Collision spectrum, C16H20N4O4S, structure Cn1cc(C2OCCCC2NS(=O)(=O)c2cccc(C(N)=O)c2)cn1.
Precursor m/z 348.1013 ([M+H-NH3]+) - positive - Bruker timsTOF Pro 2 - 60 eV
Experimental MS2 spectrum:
[94.0644,100] = C6H8N+
[139.0877,82] = C7H11N2O+
[183.0998,11]
